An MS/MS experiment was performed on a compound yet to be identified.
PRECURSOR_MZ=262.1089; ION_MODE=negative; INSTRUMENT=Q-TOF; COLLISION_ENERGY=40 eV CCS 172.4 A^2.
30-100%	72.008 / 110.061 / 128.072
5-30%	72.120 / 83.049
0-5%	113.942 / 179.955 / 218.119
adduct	[M-H]-
formula	C14H17NO4
smiles	C1CC(C)OC1C(=O)NCc1ccc(C(=O)O)cc1
